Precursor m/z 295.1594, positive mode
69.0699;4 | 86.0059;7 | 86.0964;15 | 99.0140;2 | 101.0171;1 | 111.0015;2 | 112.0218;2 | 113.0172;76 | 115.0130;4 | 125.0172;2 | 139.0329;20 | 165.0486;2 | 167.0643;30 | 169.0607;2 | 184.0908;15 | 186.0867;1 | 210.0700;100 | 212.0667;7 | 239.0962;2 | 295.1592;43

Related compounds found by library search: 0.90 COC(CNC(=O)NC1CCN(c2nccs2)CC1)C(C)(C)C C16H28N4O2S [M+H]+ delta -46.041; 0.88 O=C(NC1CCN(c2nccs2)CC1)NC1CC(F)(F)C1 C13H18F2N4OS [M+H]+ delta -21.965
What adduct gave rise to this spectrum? [M+H]+
Which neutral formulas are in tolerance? C14H22N4OS (+2.3 ppm), C11H20F6N2 (-3.2 ppm), C13H24ClFN2O2 (+3.7 ppm), C13H26O5S (+6.9 ppm), C15H23N2O2P (+8.2 ppm); 21 CHNOPSFCl formulas within 10 ppm
Formula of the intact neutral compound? C14H22N4OS
Fragmentation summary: 210.0700 C9H12N3OS+, 167.0643 C8H11N2S+, 139.0329 C6H7N2S+, 113.0172 C4H5N2S+, 86.0964 C5H12N+
Which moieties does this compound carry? urea, piperidine, thiazole
Compound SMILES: CC1(C)CC1NC(=O)NC1CCN(c2nccs2)CC1
MS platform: Bruker timsTOF Pro 2
Which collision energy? 20/40/60 eV combined
CCS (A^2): 171.0
